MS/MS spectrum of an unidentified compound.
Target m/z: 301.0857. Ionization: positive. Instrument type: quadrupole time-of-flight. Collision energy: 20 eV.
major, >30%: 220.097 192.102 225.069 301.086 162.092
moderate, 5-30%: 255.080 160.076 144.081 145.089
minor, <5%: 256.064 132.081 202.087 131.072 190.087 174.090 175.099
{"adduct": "[M+H]+", "neutral_mass": "300.0780", "precursor_ion": "C12H17N2O5S+", "fragments": "255.080 C11H15N2O3S+, 225.069 C10H13N2O2S+, 220.097 C12H14NO3+, 192.102 C11H14NO2+, 162.092 C10H12NO+", "formula": "C12H16N2O5S", "smiles": "NS(=O)(=O)c1ccc2c(c1)N(CCOCC(=O)O)CC2"}
